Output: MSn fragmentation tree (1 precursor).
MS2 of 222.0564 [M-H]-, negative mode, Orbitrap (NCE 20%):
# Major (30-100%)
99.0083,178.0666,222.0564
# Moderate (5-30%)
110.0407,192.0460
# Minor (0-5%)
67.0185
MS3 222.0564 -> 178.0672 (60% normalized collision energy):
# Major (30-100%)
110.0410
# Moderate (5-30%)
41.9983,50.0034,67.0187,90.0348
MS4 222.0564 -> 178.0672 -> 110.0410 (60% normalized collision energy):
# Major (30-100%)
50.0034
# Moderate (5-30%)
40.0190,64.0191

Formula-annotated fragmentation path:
C11H9FNO3- -(CO2)-> C10H9FNO- -(C4H4O)-> C6H5FN-
{"formula": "C11H10FNO3", "smiles": "N1(c2ccc(F)cc2)CC(C(=O)O)CC1=O"}
